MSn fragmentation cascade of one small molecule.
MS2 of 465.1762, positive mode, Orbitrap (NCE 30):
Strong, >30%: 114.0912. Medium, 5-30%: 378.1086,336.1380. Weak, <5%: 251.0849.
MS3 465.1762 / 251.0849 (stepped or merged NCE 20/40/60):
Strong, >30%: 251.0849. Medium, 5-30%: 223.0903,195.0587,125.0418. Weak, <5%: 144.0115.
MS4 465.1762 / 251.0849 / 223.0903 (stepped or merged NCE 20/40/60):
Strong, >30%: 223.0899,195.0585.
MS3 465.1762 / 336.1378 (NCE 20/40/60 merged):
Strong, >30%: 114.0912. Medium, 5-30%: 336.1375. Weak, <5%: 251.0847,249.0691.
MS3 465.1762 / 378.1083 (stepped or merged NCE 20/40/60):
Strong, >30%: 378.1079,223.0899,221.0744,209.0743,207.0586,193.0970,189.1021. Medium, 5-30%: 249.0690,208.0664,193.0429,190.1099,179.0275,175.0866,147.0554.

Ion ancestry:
C22H27F2N4O3S+, minus C10H12F2N2O gives C12H15N2O2S+, minus CO gives C11H15N2OS+
C22H27F2N4O3S+, minus C6H5F2N gives C16H22N3O3S+
C22H27F2N4O3S+, minus C4H9NO gives C18H18F2N3O2S+
Identify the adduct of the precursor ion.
[M+H]+
What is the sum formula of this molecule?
C22H26F2N4O3S
Which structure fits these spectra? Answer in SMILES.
O=C(CSc1nc(=O)n(CCN2CCOCC2)c2c1CCCC2)Nc1ccc(F)c(F)c1
